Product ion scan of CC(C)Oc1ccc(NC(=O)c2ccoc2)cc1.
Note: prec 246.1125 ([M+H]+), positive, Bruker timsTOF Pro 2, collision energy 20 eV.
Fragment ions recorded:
strong [> 30 %]:
204.0661, 246.1132
medium [5–30 %]:
95.0131, 108.0448, 136.0399
CCS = 159.7
